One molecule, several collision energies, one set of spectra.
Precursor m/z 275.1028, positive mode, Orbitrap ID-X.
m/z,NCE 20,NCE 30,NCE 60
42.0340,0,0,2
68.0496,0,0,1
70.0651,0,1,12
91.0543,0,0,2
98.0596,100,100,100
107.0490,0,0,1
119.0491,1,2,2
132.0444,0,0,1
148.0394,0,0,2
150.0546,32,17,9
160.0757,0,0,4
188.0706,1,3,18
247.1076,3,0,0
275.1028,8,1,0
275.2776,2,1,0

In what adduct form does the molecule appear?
[M+H]+
Which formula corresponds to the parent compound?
C14H14N2O4
Please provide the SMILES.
CN1C(=O)CCC(N2Cc3ccc(O)cc3C2=O)C1=O
